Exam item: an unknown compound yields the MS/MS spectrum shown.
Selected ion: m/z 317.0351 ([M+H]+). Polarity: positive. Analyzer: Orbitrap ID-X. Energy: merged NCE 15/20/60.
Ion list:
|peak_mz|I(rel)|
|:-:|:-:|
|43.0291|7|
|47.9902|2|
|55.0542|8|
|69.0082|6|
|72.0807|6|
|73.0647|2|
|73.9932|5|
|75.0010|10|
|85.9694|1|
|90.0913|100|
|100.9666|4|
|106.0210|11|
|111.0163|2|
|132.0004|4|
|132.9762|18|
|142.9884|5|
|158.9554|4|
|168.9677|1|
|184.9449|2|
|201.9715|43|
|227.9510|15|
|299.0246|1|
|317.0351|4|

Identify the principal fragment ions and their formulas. 227.9510 C4HF3N3OS2+, 201.9715 C3H3F3N3S2+, 90.0913 C4H12NO+, 55.0542 C4H7+, 43.0291 CH3N2+. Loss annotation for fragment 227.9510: C4H11NO. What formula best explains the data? C8H11F3N4O2S2. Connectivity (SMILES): CC(CO)CNC(=O)Nc1nnc(SC(F)(F)F)s1.
